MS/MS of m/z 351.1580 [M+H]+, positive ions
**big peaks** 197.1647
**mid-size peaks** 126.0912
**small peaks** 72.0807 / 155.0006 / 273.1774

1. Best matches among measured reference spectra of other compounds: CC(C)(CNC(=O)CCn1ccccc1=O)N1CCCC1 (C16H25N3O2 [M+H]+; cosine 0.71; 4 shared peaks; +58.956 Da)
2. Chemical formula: C17H23ClN4O2
3. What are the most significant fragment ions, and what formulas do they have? 197.1647 C11H21N2O+; 126.0912 C7H12NO+; 72.0807 C4H10N+
4. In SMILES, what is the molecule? C1CCN(C(=O)CC2CCN(C(=O)Nc3cc(Cl)ccn3)CC2)C1
5. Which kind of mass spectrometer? Orbitrap ID-X
6. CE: NCE 15%
